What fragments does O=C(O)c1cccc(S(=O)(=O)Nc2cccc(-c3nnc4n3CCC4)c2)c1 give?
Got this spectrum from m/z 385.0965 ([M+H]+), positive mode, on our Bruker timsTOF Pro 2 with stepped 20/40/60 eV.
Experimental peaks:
* 200.106(100)
* 385.097(88) "C18H17N4O4S+"
* 173.096(51)
* 199.099(12) "C11H11N4+"
* 172.086(10) "C10H10N3+"
* 275.130(8)
* 367.085(7) "C18H15N4O3S+"
* 303.124(3)
* 119.061(3)
* 118.053(2)
Ion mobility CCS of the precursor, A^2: 184.3
